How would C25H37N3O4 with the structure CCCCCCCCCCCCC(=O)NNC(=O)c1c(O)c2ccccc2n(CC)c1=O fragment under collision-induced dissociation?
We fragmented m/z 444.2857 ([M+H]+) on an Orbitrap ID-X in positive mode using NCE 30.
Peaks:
57.070; 34 = C4H9+
71.085; 24 = C5H11+
95.085; 24 = C7H11+
216.066; 57 = C12H10NO3+
229.228; 298 = C13H29N2O+
234.077; 269
248.104; 999 = C12H14N3O3+
